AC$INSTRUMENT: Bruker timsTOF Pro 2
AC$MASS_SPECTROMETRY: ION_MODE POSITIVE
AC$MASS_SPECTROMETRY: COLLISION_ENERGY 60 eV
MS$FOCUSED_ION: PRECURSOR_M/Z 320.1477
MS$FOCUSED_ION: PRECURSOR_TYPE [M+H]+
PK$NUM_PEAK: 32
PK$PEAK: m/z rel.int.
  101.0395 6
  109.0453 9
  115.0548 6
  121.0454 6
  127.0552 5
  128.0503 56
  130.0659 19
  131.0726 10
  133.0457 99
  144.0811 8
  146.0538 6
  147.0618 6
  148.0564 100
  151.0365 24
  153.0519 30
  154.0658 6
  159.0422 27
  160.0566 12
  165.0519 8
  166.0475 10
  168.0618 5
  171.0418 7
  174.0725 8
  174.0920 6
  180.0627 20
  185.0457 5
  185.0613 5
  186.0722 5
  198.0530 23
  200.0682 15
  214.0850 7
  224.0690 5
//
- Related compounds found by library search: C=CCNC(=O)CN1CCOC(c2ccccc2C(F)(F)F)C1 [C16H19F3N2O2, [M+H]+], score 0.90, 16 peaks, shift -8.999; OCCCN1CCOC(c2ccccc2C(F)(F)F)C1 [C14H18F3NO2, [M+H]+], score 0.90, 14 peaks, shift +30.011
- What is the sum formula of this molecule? C15H20F3NO3
- Moieties: alcohol, methoxy, tertiary amine, benzene ring, morpholine, trifluoromethyl
- Any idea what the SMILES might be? FC(F)(F)c1ccccc1C1CN(CC(O)COC)CCO1
- Which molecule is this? (2R)-1-methoxy-3-{2-[2-(trifluoromethyl)phenyl]morpholin-4-yl}propan-2-ol
